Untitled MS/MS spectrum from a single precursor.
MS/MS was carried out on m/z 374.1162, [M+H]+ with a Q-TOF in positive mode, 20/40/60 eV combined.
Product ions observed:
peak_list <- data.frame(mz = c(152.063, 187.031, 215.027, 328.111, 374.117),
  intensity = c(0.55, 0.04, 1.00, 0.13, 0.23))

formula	C20H20ClNO4
groups	carboxylic acid; amide; benzene ring; aryl chloride
smiles	O=C(NC(C(=O)O)C1CCCOC1)c1cc(-c2ccccc2)ccc1Cl
